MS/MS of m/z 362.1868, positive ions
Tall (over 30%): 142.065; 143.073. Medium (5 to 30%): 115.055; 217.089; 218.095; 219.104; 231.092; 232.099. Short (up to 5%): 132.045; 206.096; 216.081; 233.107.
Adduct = [M+H]+
Formula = C22H23N3O2
Precursor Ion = C22H24N3O2+
Fragments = 233.107 C16H13N2+; 232.099 C16H12N2+; 231.092 C16H11N2+; 218.095 C16H12N+; 217.089 C16H11N+; 216.081 C16H10N+; 143.073 C10H9N+; 142.065 C10H8N+
Smiles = c1ccc2cc(CNc3cccc(C(=O)N4CCCC(O)C4)c3)cnc2c1
Instrument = Bruker timsTOF Pro 2
Collision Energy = 60 eV
Ccs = 183.9
